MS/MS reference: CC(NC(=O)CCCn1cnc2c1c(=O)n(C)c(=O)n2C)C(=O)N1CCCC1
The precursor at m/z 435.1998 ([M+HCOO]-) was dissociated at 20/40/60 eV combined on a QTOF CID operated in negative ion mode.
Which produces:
high (> 30 %): [179.0574 [C7H7N4O2-]]
mid (5–30 %): [164.0340,389.1929 [C18H25N6O4-]]
low (≤ 5 %): [122.0351]
